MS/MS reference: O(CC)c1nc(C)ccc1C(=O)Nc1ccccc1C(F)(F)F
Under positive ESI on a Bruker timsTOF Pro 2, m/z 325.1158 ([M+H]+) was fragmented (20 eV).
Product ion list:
# s (over 30%)
136.0407	164.0717
# m (5 to 30%)
257.0721	279.0750	325.1170
# w (up to 5%)
285.1040	297.0859	305.1113
Collision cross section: 169.6
